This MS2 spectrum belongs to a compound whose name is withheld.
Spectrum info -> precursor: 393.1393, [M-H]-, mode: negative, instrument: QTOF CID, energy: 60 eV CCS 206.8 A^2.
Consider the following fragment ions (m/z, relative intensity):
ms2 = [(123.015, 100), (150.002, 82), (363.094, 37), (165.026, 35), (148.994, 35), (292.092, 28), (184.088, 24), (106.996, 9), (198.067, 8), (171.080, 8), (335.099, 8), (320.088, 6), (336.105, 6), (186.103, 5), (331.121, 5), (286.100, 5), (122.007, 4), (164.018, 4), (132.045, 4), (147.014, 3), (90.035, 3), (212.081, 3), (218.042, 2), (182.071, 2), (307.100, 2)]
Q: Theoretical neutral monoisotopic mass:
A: 394.1463
Q: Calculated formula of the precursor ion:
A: C21H21N4O2S-
Q: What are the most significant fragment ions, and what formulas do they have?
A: 363.094 C19H15N4O2S-; 335.099 C18H15N4OS-; 331.121 C19H15N4O2-; 320.088 C18H14N3OS-; 292.092 C17H14N3S-; 198.067 C11H8N3O-; 186.103 C11H12N3-; 184.088 C11H10N3-
Q: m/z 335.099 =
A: C18H15N4OS-
Q: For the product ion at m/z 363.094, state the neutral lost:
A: C2H6
Q: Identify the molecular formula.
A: C21H22N4O2S
Q: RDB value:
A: 13
Q: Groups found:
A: amide; thioether; benzene ring; pyrazole
Q: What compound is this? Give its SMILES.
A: CSc1cc(C(=O)Nc2cc(-c3ccccc3C)nn2C)ccc1NC(C)=O
